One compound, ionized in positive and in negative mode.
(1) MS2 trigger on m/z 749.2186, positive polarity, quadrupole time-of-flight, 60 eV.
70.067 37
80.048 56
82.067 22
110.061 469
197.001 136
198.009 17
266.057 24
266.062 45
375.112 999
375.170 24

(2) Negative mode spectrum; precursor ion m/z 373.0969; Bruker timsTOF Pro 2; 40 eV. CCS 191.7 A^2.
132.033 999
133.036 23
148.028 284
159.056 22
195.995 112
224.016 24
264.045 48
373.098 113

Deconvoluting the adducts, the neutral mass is 374.1057 from 749.2186 as [2M+H]+, 374.1042 from 373.0969 as [M-H]-.
FORMULA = C17H18N4O4S
FRAGMENTS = from the [2M+H]+ precursor, 375.112 C17H19N4O4S+, 197.001 C7H5N2O3S+, 110.061 C6H8NO+, 80.048 C5H6N+, 70.067 C4H8N+
SMILES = [nH]1c(=O)[nH]c2cc(S(=O)(=O)N3CCC(Oc4ccc(C)nc4)C3)ccc12
NAME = 5-({3-[(6-methylpyridin-3-yl)oxy]pyrrolidin-1-yl}sulfonyl)-2,3-dihydro-1H-1,3-benzodiazol-2-one
